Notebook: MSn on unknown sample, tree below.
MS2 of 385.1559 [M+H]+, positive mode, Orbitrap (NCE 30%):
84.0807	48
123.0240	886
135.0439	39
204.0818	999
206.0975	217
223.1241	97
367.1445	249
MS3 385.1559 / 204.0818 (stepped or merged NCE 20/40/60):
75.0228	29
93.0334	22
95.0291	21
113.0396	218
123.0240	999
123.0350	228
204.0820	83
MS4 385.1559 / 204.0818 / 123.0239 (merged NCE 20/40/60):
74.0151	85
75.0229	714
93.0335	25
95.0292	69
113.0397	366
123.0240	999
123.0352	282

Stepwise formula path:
C21H22FN2O4+, minus C9H11NO3 gives C12H11FNO+, minus C5H7N gives C7H4FO+
FORMULA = C21H21FN2O4
SMILES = O=C(Cc1cccc(C(=O)O)c1)NC1CCN(C(=O)c2ccccc2F)CC1
